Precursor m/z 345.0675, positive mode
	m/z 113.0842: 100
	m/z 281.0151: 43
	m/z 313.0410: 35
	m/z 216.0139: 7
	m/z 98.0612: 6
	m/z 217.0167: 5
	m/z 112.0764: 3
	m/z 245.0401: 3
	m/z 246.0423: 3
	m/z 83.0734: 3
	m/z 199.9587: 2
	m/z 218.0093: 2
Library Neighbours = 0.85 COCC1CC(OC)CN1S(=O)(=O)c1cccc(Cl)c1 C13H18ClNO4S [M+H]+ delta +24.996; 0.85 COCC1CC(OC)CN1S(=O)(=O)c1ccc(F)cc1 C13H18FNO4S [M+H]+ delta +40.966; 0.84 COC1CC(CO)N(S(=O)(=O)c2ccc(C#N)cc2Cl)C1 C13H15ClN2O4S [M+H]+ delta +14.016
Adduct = [M+H]+
Neutral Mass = 344.0598
Formula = C14H17ClN2O4S
Neutral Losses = CH4O (methanol) to 313.0410
Smiles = COCC1CC(OC)CN1S(=O)(=O)c1ccc(C#N)c(Cl)c1
Instrument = Bruker timsTOF Pro 2
Collision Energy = 20 eV
Ccs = 173.1
